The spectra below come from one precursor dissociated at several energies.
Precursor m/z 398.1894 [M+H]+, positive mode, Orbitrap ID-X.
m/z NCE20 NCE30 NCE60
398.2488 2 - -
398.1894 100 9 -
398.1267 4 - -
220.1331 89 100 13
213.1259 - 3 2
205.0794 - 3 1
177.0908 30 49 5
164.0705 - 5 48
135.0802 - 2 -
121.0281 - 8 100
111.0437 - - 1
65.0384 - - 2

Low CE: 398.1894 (C22H28N3O2S+) most intense. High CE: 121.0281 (C7H5O2+) most intense.
FRAGMENTS	220.1331 C13H18NO2+; 177.0908 C11H13O2+; 164.0705 C9H10NO2+; 121.0281 C7H5O2+
FORMULA	C22H27N3O2S
SMILES	CCCCOc1ccc(C(=O)NCCn2nc(C)c(-c3ccsc3)c2C)cc1
